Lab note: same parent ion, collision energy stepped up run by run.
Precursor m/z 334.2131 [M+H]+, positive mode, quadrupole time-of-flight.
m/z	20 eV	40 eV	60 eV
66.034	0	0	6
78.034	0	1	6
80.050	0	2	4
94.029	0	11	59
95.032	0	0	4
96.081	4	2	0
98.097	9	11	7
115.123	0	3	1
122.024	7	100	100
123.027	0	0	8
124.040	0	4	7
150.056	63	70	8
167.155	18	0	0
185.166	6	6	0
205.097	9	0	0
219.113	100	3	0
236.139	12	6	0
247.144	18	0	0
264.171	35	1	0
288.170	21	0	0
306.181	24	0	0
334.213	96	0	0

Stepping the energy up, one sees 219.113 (C12H15N2O2+) lose its lead to 122.024 (C6H4NO2+).
Q: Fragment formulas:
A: 306.181 C16H24N3O3+, 288.170 C16H22N3O2+, 264.171 C14H22N3O2+, 247.144 C14H19N2O2+, 236.139 C12H18N3O2+, 219.113 C12H15N2O2+, 167.155 C10H19N2+, 150.056 C8H8NO2+
Q: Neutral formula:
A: C18H27N3O3
Q: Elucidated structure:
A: CCOc1ncccc1C(=O)N1CCCC(CNC(=O)C(C)C)C1
Q: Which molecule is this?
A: N-{[1-(2-ethoxypyridine-3-carbonyl)piperidin-3-yl]methyl}-2-methylpropanamide
